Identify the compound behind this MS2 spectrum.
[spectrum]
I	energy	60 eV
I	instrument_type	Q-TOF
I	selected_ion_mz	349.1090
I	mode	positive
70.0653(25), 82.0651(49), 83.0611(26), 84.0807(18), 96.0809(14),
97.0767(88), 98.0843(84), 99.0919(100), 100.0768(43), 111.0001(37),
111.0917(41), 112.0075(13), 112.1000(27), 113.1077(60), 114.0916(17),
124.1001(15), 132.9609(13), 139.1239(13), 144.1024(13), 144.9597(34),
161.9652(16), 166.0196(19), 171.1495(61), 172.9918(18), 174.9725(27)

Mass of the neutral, [M+H]+ basis: 349.1090 - 1.0073 = 348.1017 Da
102 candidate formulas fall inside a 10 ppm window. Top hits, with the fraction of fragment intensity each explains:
C11H17FN6O4S +0.3 ppm, 98%
C12H21N4O4PS -1.1 ppm, 98%
C13H21ClN4O3S -1.6 ppm, 98%
C15H22Cl2N2O3 +2.8 ppm, 100%
C14H22ClN2O4P +3.3 ppm, 100%
Tie-break: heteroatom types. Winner C15H22Cl2N2O3 (+2.8 ppm, RDBE 5); runner-up C14H22ClN2O4P needs more element kinds.
Assign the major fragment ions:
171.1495 C9H19N2O+, loss of C6H4Cl2O2
113.1077 C6H13N2+, loss of C9H10Cl2O3
100.0768 C5H10NO+, loss of C10H13Cl2NO2
99.0919 C5H11N2+, loss of C10H12Cl2O3
98.0843 C5H10N2+, loss of C10H13Cl2O3
97.0767 C5H9N2+, loss of C10H14Cl2O3
82.0651 C5H8N+, loss of C10H15Cl2NO3
Result: 1-(2,4-dichlorophenoxy)-3-[3-(hydroxymethyl)-4-methylpiperazin-1-yl]propan-2-ol | C15H22Cl2N2O3 | CN1CCN(CC(O)COc2ccc(Cl)cc2Cl)CC1CO
Isomers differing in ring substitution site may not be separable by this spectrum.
